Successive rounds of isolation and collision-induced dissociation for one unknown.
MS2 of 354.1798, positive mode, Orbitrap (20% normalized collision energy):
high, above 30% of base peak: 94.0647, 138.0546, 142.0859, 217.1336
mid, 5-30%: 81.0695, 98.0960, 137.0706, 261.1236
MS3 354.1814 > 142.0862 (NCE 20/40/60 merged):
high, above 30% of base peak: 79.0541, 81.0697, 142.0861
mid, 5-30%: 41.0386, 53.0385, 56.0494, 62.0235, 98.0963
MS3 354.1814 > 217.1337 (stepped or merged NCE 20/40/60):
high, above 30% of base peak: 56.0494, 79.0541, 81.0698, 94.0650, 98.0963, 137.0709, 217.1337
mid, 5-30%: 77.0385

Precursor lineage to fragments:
C20H24N3O3+ -(C13H12N2O)-> C7H12NO2+
C20H24N3O3+ -(C7H7NO2)-> C13H17N2O+
adduct: [M+H]+
formula: C20H23N3O3
smiles: O=C(Nc1ccccc1)NC1CCCC(OC(=O)Nc2ccccc2)C1
